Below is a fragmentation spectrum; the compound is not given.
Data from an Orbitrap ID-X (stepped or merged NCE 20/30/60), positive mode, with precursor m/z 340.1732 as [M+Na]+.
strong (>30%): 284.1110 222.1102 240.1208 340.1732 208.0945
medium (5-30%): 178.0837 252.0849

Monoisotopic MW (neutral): 317.1838. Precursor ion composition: C15H27NNaO6+. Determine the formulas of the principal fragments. 284.1110 C11H19NNaO6+, 240.1208 C10H19NNaO4+, 222.1102 C10H17NNaO3+, 208.0945 C9H15NNaO3+, 178.0837 C8H13NNaO2+. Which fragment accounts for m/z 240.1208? C10H19NNaO4+. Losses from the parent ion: C4H8 (butene) to 284.1110, C5H8O2 (a Boc group, as isobutene + CO2) to 240.1208. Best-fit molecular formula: C15H27NO6. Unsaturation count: 3. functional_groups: carboxylic acid, methoxy, carbamate, pyrrolidine. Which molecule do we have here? Monomethyl auristatin E intermediate-2. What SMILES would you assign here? C(C)(C(=O)O)C(OCOC)C1CCCN1C(=O)OC(C)(C)C.
